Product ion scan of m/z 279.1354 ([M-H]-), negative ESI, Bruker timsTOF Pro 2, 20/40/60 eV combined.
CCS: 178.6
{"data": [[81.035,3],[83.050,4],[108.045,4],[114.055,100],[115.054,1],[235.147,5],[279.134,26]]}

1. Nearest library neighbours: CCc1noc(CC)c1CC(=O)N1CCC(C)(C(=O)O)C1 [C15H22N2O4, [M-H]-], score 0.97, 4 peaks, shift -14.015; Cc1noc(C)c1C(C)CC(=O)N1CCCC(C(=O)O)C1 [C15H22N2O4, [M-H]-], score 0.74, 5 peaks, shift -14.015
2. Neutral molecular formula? C14H20N2O4
3. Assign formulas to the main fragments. 114.055 C5H8NO2-; 108.045 C6H6NO-; 83.050 C5H7O-
4. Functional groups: carboxylic acid; amide; pyrrolidine
5. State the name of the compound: 1-[2-(3,5-diethyl-1,2-oxazol-4-yl)acetyl]pyrrolidine-3-carboxylic acid
6. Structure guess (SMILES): C(C)c1onc(CC)c1CC(=O)N1CCC(C(=O)O)C1
